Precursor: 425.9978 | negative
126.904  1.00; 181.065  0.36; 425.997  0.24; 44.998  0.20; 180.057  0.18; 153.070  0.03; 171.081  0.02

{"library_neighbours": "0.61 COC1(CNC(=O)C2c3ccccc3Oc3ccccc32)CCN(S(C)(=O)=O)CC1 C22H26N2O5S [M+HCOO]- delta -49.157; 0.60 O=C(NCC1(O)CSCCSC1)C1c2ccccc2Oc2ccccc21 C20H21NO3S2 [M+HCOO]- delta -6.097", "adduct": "[M-H]-", "neutral_mass": "427.0069", "formula": "C20H14INO2", "smiles": "O=C1c2ccccc2C(O)(c2ccccc2)N1c1ccc(I)cc1", "instrument": "Orbitrap ID-X, MSn scans merged into one pseudo-MS2", "collision_energy": "NCE 20/40/45/60 merged"}
